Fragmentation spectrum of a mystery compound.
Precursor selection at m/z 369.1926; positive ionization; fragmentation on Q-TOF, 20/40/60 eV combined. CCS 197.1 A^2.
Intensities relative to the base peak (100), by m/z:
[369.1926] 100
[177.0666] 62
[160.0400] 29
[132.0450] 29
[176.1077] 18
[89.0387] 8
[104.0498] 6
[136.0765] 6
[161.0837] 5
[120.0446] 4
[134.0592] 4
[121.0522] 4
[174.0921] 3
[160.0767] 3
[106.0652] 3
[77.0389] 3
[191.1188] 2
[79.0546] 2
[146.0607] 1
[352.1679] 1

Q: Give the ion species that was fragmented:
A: [M+H]+
Q: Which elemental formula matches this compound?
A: C20H24N4O3
Q: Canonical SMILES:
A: COc1ccccc1N1CCC(NC(=O)c2ccc(CNC(N)=O)cc2)C1
